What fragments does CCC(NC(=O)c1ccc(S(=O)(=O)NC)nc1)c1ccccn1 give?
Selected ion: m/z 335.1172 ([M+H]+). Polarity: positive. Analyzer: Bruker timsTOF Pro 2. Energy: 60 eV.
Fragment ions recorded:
65.039 (7) 78.034 (30) [C5H4N+] 80.049 (17) [C5H6N+] 91.055 (5) [C7H7+] 92.050 (100) [C6H6N+] 118.065 (15) [C8H8N+] 120.081 (78) [C8H10N+] 135.056 (14) [C7H7N2O+]
CCS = 184.8
